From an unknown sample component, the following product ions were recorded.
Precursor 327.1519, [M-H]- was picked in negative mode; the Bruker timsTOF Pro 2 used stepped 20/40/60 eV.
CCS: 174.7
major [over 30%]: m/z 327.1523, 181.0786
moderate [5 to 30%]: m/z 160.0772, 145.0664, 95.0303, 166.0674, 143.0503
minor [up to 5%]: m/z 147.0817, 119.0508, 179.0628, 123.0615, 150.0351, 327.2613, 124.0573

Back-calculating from [M-H]-, 327.1519 + 1.0073 yields a neutral mass of 328.1592 Da.
10 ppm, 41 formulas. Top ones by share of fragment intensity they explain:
C19H21FN2O2 +1.4 ppm, 100%
C16H22F2N2O3 -2.0 ppm, 99%
C19H24N2OS -5.4 ppm, 99%
C15H17FN8 +9.6 ppm, 100%
No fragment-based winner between C19H21FN2O2 and C15H17FN8; C19H21FN2O2 is assigned (+1.4 ppm, RDBE 10).
Major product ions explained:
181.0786 C9H10FN2O-, loss of C10H10O
166.0674 C9H9FNO-, loss of C10H11NO
160.0772 C10H10NO-, loss of C9H10FNO
147.0817 C10H11O-, loss of C9H9FN2O
145.0664 C10H9O-, loss of C9H11FN2O
143.0503 C10H7O-, loss of C9H13FN2O
95.0303 C6H4F-, loss of C13H16N2O2
Fragment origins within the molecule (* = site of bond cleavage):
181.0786 *NCC(=O)NCc1ccc(F)cc1
166.0674 *CC(=O)NCc1ccc(F)cc1
160.0772 *NC1CCCc2c(O)cccc21
147.0817 *C1CCCc2c(O)cccc21
The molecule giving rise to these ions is O=C(CNC1CCCc2c(O)cccc21)NCc1ccc(F)cc1 (C19H21FN2O2).
